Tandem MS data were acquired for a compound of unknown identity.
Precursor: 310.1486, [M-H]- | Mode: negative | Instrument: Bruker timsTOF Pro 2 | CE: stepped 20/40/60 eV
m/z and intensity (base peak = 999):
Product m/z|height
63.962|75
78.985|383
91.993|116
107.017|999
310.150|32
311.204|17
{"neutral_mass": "311.1555", "precursor_ion": "C16H24NO3S-", "fragments": "107.017 C3H7O2S-, 91.993 C2H4O2S-, 78.985 CH3O2S-, 63.962 O2S-", "formula": "C16H25NO3S", "rdbe": "5", "groups": "amide; benzene ring", "smiles": "CCc1ccc(C(NC(=O)C(C)S(C)(=O)=O)C(C)C)cc1"}
